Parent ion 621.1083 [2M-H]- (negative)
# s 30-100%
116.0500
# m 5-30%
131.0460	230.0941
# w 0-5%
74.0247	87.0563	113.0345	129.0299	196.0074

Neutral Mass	311.0576
Formula	C12H13N3O5S
Precursor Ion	C24H25N6O10S2-
Groups	carboxylic acid, amide, nitrile, sulfonamide, benzene ring
Name	2-{2-[(4-cyanophenyl)methanesulfonamido]acetamido}acetic acid
Smiles	c1(CS(=O)(=O)NCC(=O)NCC(=O)O)ccc(C#N)cc1
Instrument	Bruker timsTOF Pro 2
Collision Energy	60 eV
Ccs	228.6
